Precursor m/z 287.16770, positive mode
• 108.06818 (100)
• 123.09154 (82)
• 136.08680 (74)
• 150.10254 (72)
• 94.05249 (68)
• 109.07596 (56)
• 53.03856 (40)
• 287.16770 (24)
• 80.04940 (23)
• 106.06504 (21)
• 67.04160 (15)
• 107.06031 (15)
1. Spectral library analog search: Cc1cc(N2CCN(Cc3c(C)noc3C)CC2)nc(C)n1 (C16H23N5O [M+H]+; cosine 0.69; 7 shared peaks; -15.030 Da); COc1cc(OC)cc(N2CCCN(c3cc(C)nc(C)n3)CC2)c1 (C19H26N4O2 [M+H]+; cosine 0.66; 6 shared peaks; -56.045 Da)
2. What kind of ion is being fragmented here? [M+H]+
3. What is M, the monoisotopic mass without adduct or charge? 286.1605
4. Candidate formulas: C13H20F2N4O (-0.3 ppm), C15H26O3S (+0.6 ppm), C16H19FN4 (+3.7 ppm), C10H21F3N4O2 (-4.3 ppm), C12H24F2O5 (+4.3 ppm); 6 CHNOPSFCl formulas within 5 ppm
5. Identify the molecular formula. C13H20F2N4O
6. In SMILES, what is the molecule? CCc1cc(N2CCN(CC(F)(F)CO)CC2)ncn1
7. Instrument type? Orbitrap ID-X, MSn scans merged into one pseudo-MS2
8. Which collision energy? NCE 20/40/60 merged
